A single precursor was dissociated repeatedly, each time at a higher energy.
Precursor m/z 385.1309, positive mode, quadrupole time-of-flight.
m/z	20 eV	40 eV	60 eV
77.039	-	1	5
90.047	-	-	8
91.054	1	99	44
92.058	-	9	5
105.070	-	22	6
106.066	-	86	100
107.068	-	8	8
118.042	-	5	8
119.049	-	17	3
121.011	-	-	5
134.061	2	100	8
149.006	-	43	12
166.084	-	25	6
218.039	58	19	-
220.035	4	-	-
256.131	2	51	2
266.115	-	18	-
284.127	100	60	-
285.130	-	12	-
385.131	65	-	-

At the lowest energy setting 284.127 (C15H17F3NO+) is the base peak; at the highest, 106.066 (C7H8N+) is.
adduct: [M+H]+
fragments: 284.127 C15H17F3NO+; 266.115 C15H15F3N+; 256.131 C14H17F3N+; 166.084 C7H11F3N+; 149.006 C8H5OS+; 134.061 C8H8NO+; 119.049 C8H7O+; 106.066 C7H8N+
formula: C17H19F3N4OS
name: 4-[(4H-1,2,4-triazol-3-ylsulfanyl)methyl]-N-[3-(trifluoromethyl)cyclohexyl]benzamide
smiles: O=C(NC1CCCC(C(F)(F)F)C1)c1ccc(CSc2nnc[nH]2)cc1
